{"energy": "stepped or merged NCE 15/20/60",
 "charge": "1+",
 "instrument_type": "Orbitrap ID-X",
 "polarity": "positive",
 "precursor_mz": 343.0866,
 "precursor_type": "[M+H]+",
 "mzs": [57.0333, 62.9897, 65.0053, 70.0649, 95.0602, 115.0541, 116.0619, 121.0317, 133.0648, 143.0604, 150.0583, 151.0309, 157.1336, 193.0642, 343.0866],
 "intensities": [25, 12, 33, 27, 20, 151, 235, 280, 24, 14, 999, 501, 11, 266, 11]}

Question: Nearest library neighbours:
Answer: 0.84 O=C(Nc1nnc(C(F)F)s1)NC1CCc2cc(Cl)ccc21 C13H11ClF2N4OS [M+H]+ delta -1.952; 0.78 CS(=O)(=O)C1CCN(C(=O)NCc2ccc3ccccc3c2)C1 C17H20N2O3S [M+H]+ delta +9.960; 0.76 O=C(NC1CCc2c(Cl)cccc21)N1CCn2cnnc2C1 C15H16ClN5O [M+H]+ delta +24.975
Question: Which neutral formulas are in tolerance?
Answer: C14H19N2O4PS (-2.9 ppm), C15H19ClN2O3S (-3.4 ppm), C12H22O7S2 (-4.0 ppm); 52 CHNOPSFCl formulas within 5 ppm
Question: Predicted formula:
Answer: C15H19ClN2O3S
Question: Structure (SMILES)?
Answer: O=C(NC1CCc2c(Cl)cccc21)N1CCCS(=O)(=O)CC1
